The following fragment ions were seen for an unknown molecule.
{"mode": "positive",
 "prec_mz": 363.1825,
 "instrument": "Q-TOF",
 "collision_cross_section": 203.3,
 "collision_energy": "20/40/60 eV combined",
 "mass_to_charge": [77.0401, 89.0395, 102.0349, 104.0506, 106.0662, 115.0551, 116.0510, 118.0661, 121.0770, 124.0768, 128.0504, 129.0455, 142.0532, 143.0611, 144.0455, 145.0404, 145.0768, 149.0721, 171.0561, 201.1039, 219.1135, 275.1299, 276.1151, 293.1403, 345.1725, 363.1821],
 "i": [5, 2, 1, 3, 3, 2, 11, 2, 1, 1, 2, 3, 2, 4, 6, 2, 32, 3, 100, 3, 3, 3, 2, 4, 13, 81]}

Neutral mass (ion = [M+H]+): 363.1825 - 1.0073 = 362.1752 Da.
Searched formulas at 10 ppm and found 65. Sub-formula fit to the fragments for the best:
C18H23FN4O3 -0.5 ppm, 96%
C19H27N2O3P -1.9 ppm, 97%
C21H22N4O2 +2.6 ppm, 98%
The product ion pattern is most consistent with C21H22N4O2 (mass error +2.6 ppm, RDBE 13).
Peak-by-peak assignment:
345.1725 C21H21N4O+, loss of water (H2O)
293.1403 C17H17N4O+, loss of C4H6O
171.0561 C10H7N2O+, loss of C11H16N2O
145.0768 C9H9N2+, loss of C12H14N2O2
144.0455 C9H6NO+, loss of C12H17N3O
116.0510 C8H6N+, loss of C13H17N3O2
77.0401 C6H5+, loss of C15H18N4O2; phenyl
Substructure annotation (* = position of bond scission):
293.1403 *Nc1cccc(NC(=O)c2cnn(-c3ccccc3)c2)c1C
171.0561 *C(=O)c1cnn(-c2ccccc2)c1
145.0768 *c1cnn(-c2ccccc2)c1
144.0455 *CC(=O)Nc1cccc(*)c1C
What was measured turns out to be CCCC(=O)Nc1cccc(NC(=O)c2cnn(-c3ccccc3)c2)c1C, i.e. C21H22N4O2.
